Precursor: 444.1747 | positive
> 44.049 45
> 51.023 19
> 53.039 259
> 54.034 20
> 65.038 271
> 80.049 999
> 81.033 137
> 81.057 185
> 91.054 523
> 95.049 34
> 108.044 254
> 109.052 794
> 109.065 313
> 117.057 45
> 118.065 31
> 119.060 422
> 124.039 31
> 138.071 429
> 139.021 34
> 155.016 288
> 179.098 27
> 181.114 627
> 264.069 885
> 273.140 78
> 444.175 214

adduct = [M+H]+
formula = C23H26FN3O3S
fragments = 264.069 C13H14NO3S+; 109.052 C6H7NO+; 80.049 C5H6N+
groups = tertiary amine; aniline nitrogen; sulfonamide; benzene ring; piperazine; furan; aryl fluoride
smiles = Cc1ccc(S(=O)(=O)NCC(c2ccco2)N2CCN(c3ccccc3F)CC2)cc1
instrument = Orbitrap ID-X, MSn scans merged into one pseudo-MS2
collision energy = stepped or merged NCE 20/30/40/60
